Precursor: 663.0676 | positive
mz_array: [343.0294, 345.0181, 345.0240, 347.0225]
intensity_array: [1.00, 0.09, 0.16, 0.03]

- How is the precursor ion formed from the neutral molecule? [2M+Na]+
- From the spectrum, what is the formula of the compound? C12H14ClFN2O3S
- Instrument: Bruker timsTOF Pro 2
- CE: 20 eV
- CCS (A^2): 241.6
